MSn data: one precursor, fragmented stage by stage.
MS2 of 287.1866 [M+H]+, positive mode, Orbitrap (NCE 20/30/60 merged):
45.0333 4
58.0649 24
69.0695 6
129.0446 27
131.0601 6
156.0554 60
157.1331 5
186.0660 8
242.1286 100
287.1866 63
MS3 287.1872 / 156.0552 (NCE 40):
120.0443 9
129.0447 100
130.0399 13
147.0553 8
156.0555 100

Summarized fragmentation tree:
C16H23N4O+, minus C7H17NO gives C9H6N3+
1. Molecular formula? C16H22N4O
2. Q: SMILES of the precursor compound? CN(C)CC(NC(=O)c1nncc2ccccc12)C(C)C
3. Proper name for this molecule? N-[1-(dimethylamino)-3-methylbutan-2-yl]phthalazine-1-carboxamide
